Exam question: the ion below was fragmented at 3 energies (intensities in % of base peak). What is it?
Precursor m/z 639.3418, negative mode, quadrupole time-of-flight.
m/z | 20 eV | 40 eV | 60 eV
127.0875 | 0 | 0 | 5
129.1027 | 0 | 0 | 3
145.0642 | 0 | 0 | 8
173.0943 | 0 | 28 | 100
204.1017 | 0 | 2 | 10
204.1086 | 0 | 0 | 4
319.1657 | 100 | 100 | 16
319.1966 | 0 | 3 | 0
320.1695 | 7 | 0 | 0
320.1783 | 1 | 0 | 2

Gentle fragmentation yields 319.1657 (C17H23N2O4-) as the main ion, while stronger fragmentation makes 173.0943 (C7H13N2O3-) the main ion.
1. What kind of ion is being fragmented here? [2M-H]-
2. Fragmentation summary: 319.1657 C17H23N2O4-, 173.0943 C7H13N2O3-
3. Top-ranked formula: C17H24N2O4
4. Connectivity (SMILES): Cc1ccc(C)c(CC(=O)N2CC(O)C(N(C)CC(=O)O)C2)c1
